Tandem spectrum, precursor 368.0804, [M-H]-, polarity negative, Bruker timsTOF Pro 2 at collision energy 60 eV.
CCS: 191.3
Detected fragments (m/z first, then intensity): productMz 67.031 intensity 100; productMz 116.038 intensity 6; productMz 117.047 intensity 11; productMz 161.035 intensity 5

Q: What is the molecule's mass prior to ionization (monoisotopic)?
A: 369.0880
Q: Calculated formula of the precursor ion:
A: C19H15ClN3O3-
Q: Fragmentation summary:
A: 67.031 C3H3N2-
Q: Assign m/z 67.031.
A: C3H3N2-
Q: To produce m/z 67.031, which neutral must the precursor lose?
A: C16H12ClNO3
Q: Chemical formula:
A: C19H16ClN3O3
Q: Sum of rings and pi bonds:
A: 13
Q: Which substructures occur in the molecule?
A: ester, amide, benzene ring, imidazole, aryl chloride
Q: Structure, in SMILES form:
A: CCOC(=O)c1ccc(-n2ccnc2)c(NC(=O)c2ccc(Cl)cc2)c1
Q: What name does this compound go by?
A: ethyl 3-(4-chlorobenzamido)-4-(1H-imidazol-1-yl)benzoate
